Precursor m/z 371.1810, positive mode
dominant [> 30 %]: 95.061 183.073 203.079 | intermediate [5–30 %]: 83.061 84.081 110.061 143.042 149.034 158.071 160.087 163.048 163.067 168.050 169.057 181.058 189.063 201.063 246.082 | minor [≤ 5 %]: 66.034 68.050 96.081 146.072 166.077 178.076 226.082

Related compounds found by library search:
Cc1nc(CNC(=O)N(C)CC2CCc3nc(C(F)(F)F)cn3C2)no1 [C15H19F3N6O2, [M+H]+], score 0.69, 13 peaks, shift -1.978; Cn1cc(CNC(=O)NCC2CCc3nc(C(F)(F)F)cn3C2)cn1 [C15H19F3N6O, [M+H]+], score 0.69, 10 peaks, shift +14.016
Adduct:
[M+H]+
Candidate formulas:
C16H21F3N6O (+2.2 ppm), C19H20F2N6 (+5.3 ppm), C15H31FN2O3S2 (-6.2 ppm); 72 CHNOPSFCl formulas within 10 ppm
Which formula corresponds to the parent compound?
C16H21F3N6O
Propose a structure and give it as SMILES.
Cc1n[nH]cc1CNC(=O)N(C)CC1CCc2nc(C(F)(F)F)cn2C1
Instrument:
Bruker timsTOF Pro 2
CE:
60 eV
Collision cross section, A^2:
172.1
